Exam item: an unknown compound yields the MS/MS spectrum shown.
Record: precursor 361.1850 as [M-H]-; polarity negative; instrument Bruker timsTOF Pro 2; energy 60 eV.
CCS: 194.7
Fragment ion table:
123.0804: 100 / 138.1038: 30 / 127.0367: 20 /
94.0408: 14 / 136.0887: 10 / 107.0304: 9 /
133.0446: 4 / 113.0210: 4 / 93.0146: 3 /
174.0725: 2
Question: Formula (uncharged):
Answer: C19H24F2N4O
Question: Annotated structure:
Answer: CCCc1cc(NC(=O)N2CCCC(c3cc(F)ccc3F)C2)n(C)n1
